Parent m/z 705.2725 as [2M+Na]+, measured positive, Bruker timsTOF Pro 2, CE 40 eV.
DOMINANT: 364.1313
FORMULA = C15H23N3O4S
